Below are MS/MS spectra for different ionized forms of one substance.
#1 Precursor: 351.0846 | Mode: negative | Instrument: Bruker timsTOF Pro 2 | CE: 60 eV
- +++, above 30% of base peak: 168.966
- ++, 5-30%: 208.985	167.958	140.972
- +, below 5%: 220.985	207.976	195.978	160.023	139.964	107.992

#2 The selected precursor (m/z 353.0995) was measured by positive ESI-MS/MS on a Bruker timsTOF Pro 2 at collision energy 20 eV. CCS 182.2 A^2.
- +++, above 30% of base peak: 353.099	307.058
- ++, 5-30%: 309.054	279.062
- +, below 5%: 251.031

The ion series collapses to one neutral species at 352.0919 from 351.0846 as [M-H]-, 352.0922 from 353.0995 as [M+H]+.
FORMULA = C16H20N2O3S2
FRAGMENTS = from the [M+H]+ precursor, 307.058 C14H15N2O2S2+; 279.062 C13H15N2OS2+
SMILES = c12sc3nc(CCC(C)C(=O)OCC)[nH]c(=O)c3c1CCCS2
